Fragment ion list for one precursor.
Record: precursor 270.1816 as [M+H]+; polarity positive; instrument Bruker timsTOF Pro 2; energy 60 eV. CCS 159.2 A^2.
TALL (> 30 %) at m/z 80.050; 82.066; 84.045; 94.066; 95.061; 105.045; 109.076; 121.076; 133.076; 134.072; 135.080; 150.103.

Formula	C13H23N3O3
Groups	alcohol, methoxy, tertiary amine, morpholine, pyrazole
Name	(2R)-1-methoxy-3-[2-methyl-2-(1-methyl-1H-pyrazol-4-yl)morpholin-4-yl]propan-2-ol
Smiles	COCC(O)CN1CCOC(C)(c2cnn(C)c2)C1
